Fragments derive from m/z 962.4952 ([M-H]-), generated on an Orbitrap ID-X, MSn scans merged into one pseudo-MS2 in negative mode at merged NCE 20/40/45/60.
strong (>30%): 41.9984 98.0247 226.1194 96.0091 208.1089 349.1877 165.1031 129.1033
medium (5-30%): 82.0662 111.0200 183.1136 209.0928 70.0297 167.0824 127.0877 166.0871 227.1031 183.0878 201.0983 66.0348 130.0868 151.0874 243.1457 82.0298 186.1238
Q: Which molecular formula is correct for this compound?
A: C43H69N11O14
Q: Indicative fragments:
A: 41.9984 = cyanate
Q: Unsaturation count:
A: 15
Q: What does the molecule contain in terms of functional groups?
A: carboxylic acid; amide; phenol; alcohol; primary amine; benzene ring
Q: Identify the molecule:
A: Carcinoembryonic Antigen CEA
Q: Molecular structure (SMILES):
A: CC(C)CC(NC(=O)C(CC(N)=O)NC(=O)C(CC(C)C)NC(=O)C(CC(N)=O)NC(=O)C(C)NC(=O)CNC(=O)C(CO)NC(=O)C(CC(C)C)NC(=O)C(N)Cc1ccc(O)cc1)C(=O)O
